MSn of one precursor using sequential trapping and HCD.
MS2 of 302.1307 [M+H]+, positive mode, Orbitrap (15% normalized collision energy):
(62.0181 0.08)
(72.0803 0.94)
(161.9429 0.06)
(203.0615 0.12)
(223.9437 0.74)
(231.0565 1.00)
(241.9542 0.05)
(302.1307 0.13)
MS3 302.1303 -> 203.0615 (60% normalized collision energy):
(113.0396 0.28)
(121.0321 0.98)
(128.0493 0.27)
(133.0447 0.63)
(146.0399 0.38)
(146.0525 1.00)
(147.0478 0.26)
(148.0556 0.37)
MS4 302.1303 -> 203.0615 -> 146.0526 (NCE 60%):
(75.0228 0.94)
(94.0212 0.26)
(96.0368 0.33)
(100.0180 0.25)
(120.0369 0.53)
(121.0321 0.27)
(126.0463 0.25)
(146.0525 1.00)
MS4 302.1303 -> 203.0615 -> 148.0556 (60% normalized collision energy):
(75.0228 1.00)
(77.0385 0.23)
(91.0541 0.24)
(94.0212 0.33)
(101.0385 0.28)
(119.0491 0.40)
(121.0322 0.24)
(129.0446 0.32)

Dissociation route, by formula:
C16H17FN3O2+ -(C5H9NO)-> C11H8FN2O+ -(C2HNO)-> C9H7FN+
- So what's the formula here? C16H16FN3O2
- Enter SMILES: O=C(Cn1nc(-c2ccccc2F)ccc1=O)N1CCCC1
